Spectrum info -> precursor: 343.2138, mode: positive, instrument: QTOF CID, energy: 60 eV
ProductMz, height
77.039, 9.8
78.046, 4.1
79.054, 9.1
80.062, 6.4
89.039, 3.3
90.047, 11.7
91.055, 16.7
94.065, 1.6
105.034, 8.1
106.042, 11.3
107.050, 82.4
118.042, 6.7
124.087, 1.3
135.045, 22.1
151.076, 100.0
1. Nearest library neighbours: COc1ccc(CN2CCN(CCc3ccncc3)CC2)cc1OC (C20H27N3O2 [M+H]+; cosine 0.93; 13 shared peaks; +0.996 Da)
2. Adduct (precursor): [M+H]+
3. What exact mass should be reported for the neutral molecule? 342.2056
4. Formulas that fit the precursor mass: C13H32Cl2N6 (-0.1 ppm), C19H26N4O2 (+2.8 ppm), C16H32F2O3S (+7.3 ppm), C14H24F2N8 (-7.8 ppm); 33 CHNOPSFCl formulas within 10 ppm
5. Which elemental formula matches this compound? C19H26N4O2
6. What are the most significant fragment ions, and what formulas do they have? 151.076 C9H11O2+; 135.045 C8H7O2+; 107.050 C7H7O+; 106.042 C5H4N3+; 91.055 C7H7+; 90.047 C7H6+; 79.054 C6H7+; 77.039 C6H5+
7. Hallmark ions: 107.050 = hydroxybenzyl, 91.055 = benzyl/tropylium, 77.039 = phenyl
8. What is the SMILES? c1cc(N(C)C)nnc1C1CCCN1Cc1ccc(OC)c(OC)c1
